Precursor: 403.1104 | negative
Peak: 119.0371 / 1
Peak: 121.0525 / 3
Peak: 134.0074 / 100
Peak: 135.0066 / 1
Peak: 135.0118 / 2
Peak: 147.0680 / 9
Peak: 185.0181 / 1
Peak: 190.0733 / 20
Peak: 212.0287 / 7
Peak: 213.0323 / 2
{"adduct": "[M-H]-", "candidate_formulas": "C16H22F5O4P (+0.2 ppm), C17H23Cl2FN4O2 (-1.3 ppm), C16H27Cl2FO6 (+2.0 ppm), C19H16N8OS (+2.2 ppm), C20H21FN2O4S (-7.3 ppm); 188 CHNOPSFCl formulas within 10 ppm", "formula": "C19H16N8OS", "precursor_ion": "C19H15N8OS-", "rdbe": "16", "smiles": "c1cnc(-c2nc3ccccc3s2)c(C(=O)NCCCc2n[nH]c(N)c2C#N)n1", "instrument": "Bruker timsTOF Pro 2", "collision_energy": "40 eV", "ccs": "186.9"}
